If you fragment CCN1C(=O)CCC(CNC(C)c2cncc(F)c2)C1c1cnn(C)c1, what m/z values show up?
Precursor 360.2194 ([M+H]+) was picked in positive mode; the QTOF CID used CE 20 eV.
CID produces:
30-100% at m/z 208.1478, 220.1432.
5-30% at m/z 222.0506.
0-5% at m/z 239.0619, 341.2224.
